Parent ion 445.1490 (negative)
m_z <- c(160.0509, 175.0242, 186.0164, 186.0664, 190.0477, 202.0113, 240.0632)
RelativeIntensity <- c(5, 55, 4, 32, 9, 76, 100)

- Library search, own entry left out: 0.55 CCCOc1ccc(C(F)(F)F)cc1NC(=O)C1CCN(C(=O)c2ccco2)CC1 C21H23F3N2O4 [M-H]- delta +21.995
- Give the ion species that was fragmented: [M-H]-
- Possible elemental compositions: C22H21F3N4O3 (-0.7 ppm), C17H22ClF3N8O (+1.2 ppm), C19H27F5O4S (+2.8 ppm), C19H31ClN4O2S2 (-3.2 ppm); 119 CHNOPSFCl formulas within 5 ppm
- Molecular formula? C22H21F3N4O3
- Deduce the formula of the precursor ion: C22H20F3N4O3-
- Can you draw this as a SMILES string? COc1ccc(C(F)(F)F)cc1NC(=O)C1CCCN(c2ccc(-c3ccco3)nn2)C1
- Instrument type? Orbitrap ID-X
- CE: 45% (normalized)
